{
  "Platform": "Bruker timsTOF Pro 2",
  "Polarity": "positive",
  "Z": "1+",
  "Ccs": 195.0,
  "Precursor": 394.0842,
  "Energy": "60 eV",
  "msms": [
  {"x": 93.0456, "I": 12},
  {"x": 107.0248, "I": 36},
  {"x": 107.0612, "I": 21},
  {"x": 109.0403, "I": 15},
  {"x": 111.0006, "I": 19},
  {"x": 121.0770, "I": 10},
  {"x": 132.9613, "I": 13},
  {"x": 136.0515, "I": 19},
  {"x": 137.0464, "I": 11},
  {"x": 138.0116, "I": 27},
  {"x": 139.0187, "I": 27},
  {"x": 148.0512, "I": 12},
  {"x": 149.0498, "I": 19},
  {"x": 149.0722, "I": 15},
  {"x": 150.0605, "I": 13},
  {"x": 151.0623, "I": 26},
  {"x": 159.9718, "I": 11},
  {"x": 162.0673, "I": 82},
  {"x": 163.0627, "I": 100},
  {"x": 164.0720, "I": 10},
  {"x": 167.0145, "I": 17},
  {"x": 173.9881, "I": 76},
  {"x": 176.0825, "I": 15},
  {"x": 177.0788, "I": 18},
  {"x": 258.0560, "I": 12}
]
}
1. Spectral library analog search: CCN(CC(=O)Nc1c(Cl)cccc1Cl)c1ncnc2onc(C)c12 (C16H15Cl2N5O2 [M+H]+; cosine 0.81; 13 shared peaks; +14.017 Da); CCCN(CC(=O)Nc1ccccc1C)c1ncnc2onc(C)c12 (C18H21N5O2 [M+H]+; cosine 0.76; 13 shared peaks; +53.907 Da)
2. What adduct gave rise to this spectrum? [M+H]+
3. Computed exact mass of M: 393.0759
4. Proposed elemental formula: C17H17Cl2N5O2
5. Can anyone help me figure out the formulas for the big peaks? 176.0825 C9H10N3O+, 173.9881 C7H6Cl2N+, 159.9718 C6H4Cl2N+, 151.0623 C6H7N4O+, 148.0512 C7H6N3O+, 138.0116 C7H5ClN+, 111.0006 C6H4Cl+, 93.0456 C5H5N2+
6. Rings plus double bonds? 11
7. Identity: N-(2,4-dichlorophenyl)-2-({3-methyl-[1,2]oxazolo[5,4-d]pyrimidin-4-yl}(propyl)amino)acetamide
8. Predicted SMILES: CCCN(CC(=O)Nc1ccc(Cl)cc1Cl)c1ncnc2onc(C)c12
